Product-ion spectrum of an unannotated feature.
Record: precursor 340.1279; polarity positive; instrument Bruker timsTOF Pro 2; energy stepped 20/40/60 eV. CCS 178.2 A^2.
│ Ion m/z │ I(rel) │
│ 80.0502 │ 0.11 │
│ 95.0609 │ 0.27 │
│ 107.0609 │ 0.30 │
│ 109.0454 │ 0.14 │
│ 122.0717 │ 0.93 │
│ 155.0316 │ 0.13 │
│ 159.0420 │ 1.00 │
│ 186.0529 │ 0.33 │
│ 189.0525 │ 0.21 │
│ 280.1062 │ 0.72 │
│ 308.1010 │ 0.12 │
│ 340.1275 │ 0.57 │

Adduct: [M+H]+
Formula: C16H16F3N3O2
Smiles: FC(F)(F)c1ccccc1C(OC)C(=O)N1CCc2nc[nH]c2C1
Name: 1-{3H,4H,5H,6H,7H-imidazo[4,5-c]pyridin-5-yl}-2-methoxy-2-[2-(trifluoromethyl)phenyl]ethan-1-one
